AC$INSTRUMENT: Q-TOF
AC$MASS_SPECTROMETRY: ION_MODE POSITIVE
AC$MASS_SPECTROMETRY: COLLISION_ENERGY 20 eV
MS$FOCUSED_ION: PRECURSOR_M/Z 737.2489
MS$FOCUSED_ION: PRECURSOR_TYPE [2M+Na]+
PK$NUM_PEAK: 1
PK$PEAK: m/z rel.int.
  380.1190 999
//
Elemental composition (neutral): C19H17F2N3O2.
